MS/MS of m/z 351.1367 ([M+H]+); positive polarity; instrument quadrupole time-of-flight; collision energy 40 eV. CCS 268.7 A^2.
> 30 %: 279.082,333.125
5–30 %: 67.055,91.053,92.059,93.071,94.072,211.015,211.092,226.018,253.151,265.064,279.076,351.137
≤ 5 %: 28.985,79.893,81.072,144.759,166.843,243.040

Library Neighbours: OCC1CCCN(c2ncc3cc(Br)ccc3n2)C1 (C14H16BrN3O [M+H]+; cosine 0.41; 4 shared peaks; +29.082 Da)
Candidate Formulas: C17H22N2O4S (-1.7 ppm), C11H25Cl2FN4O3 (+1.9 ppm), C17H28ClFS2 (-3.1 ppm), C20H18N2O4 (+7.9 ppm); 80 CHNOPSFCl formulas within 10 ppm
Formula: C17H22N2O4S
Fragments: 333.125 C17H21N2O3S+; 279.082 C13H15N2O3S+; 93.071 C7H9+
Smiles: NS(=O)(=O)c1ccc(N2CCCC3(CC=CCC3)C2)c(C(=O)O)c1
